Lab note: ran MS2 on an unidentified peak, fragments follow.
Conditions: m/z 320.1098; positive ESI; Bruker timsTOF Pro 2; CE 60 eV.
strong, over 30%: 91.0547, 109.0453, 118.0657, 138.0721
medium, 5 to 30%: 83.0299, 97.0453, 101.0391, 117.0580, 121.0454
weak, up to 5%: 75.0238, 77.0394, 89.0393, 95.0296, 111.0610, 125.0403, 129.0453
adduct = [M+H]+
neutral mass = 319.1020
precursor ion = C17H16F2NO3+
formula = C17H15F2NO3
rdbe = 10
smiles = c1cc(CC(NC(=O)Cc2cccc(F)c2)C(=O)O)ccc1F
name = 3-(4-fluorophenyl)-2-[2-(3-fluorophenyl)acetamido]propanoic acid
